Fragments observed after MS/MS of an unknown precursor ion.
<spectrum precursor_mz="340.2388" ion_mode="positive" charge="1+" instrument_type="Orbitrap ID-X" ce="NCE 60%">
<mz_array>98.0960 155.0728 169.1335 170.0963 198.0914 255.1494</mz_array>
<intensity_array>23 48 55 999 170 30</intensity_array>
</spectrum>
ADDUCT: [M+H]+
FORMULA: C21H29N3O
GROUPS: amide; tertiary amine; benzene ring; piperidine
NAME: 2-[1-(4-METHYLPHENYL)-1H-PYRROL-2-YL]-N-[3-(PIPERIDIN-1-YL)PROPYL]ACETAMIDE
SMILES: Cc1ccc(-n2cccc2CC(=O)NCCCN2CCCCC2)cc1
